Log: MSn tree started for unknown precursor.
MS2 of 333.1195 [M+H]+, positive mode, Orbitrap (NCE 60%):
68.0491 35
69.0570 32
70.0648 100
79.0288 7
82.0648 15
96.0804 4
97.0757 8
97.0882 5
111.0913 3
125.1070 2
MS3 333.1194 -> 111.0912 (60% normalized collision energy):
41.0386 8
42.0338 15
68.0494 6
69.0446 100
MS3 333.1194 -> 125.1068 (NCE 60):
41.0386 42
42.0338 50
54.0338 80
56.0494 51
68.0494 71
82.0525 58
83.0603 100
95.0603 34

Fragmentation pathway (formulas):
C13H19F2N4O2S+ -(C7H8F2N2O2S)-> C6H11N2+
C13H19F2N4O2S+ -(C6H6F2N2O2S)-> C7H13N2+
Neutral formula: C13H18F2N4O2S. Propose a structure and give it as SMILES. c1cc(S(=O)(=O)N(C2CC2)C2CCNC2)nn1C1CC1(F)F.
